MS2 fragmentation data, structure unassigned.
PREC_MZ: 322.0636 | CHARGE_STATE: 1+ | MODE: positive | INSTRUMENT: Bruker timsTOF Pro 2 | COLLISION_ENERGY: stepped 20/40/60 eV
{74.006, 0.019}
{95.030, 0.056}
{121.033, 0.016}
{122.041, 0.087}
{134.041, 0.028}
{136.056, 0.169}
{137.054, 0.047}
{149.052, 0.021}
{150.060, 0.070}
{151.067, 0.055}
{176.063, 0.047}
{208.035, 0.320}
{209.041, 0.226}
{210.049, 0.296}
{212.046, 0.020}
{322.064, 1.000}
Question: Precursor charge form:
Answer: [M+H]+
Question: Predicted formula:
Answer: C12H11F4N3OS
Question: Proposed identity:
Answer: 1,1,1-trifluoro-3-{[5-(4-fluorophenyl)-4-methyl-4H-1,2,4-triazol-3-yl]sulfanyl}propan-2-ol
Question: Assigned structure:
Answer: Cn1c(SCC(O)C(F)(F)F)nnc1-c1ccc(F)cc1
